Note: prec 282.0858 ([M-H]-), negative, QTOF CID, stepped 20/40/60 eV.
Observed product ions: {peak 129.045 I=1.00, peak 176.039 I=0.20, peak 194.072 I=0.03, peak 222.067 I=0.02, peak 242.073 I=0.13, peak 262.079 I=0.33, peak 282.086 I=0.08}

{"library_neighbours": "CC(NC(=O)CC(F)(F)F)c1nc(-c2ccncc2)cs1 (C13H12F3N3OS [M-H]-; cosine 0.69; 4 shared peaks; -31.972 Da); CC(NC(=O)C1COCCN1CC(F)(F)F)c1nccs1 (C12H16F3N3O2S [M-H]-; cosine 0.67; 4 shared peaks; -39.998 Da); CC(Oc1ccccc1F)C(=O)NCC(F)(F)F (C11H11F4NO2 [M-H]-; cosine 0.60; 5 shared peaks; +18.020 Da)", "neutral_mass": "283.0932", "formula": "C13H12F3N3O", "fragments": "262.079 C13H10F2N3O-; 242.073 C13H9FN3O-; 194.072 C12H8N3-; 129.045 C8H5N2-", "neutral_losses": "FH (hydrogen fluoride) to 262.079", "smiles": "O=C(NCCCC(F)(F)F)c1ccnc2ccncc12"}
